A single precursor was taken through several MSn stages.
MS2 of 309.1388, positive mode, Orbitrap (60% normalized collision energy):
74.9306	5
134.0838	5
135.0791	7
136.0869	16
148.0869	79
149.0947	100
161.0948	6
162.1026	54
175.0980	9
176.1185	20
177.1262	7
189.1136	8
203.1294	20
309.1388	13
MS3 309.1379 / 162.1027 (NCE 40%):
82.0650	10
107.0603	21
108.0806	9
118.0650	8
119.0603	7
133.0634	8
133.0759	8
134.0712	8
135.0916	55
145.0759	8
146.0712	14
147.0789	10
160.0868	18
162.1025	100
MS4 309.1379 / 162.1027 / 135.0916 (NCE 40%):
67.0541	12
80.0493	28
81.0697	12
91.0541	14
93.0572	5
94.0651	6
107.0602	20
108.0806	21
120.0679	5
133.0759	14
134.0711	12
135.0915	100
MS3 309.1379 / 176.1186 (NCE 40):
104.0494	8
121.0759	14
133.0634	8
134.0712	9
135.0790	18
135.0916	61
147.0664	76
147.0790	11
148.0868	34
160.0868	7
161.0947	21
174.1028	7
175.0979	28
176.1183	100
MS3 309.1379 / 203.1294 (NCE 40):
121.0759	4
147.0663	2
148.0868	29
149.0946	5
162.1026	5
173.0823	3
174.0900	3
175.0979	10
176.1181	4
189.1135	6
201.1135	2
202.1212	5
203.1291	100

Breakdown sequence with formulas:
C14H21N4O2S+, minus C5H9NO2S gives C9H12N3+, minus CHN gives C8H11N2+
C14H21N4O2S+, minus C4H7NO2S gives C10H14N3+
C14H21N4O2S+, minus C3H6O2S gives C11H15N4+
adduct	[M+H]+
formula	C14H20N4O2S
smiles	O=S(=O)(C1CC1)N1CCN(c2ncnc3c2CCC3)CC1
